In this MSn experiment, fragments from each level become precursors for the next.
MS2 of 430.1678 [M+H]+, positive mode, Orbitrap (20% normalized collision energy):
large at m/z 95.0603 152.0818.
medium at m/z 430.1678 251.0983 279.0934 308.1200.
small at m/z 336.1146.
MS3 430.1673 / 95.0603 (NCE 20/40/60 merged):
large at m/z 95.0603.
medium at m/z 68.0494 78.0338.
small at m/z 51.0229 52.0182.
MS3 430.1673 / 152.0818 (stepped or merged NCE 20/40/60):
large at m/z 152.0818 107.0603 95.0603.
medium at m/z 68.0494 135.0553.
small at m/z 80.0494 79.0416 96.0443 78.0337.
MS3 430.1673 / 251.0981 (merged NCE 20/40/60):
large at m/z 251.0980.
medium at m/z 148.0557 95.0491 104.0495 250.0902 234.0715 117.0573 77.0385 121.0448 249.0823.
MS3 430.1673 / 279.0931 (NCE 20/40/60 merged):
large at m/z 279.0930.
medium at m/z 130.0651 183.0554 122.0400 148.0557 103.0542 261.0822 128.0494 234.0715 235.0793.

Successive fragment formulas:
C24H21FN5O2+, minus C19H14FN3O2 gives C5H7N2+
C24H21FN5O2+, minus C17H11FN2O gives C7H10N3O+
C24H21FN5O2+, minus C8H9N3O2 gives C16H12FN2+
C24H21FN5O2+, minus C7H9N3O gives C17H12FN2O+
Formula	C24H20FN5O2
Smiles	O=C(Cc1cn(-c2ccccc2)nc1-c1ccc(F)cc1)NCC(=O)Nc1cccnc1
